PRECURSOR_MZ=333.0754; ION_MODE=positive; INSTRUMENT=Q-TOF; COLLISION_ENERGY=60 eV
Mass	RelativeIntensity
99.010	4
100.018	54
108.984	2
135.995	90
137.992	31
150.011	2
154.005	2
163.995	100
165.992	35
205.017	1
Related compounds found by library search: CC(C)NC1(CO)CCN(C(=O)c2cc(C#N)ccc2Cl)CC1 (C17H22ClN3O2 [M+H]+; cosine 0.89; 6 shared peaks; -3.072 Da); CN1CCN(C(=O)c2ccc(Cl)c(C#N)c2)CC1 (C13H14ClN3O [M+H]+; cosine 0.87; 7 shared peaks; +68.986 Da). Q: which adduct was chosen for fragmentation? [M+H]+. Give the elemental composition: C15H13ClN4O3. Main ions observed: 135.995 C7H3ClN+; 100.018 C7H2N+; 99.010 C7HN+. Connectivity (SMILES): Cc1nc(C2CN(C(=O)c3cc(C#N)ccc3Cl)CCO2)no1.
